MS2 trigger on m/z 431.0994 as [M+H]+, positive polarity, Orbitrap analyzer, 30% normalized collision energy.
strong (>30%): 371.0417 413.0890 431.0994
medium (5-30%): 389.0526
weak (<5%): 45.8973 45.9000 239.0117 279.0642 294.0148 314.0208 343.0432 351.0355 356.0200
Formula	C17H17F3N4O4S
Groups	carboxylic acid; thiophene; pyrazole; pyrimidine; trifluoromethyl
Smiles	Cc1[nH]nc(C(F)(F)F)c1Cc1sc2c(c1C(=O)O)c(=O)n(C)c(=O)n2C(C)C
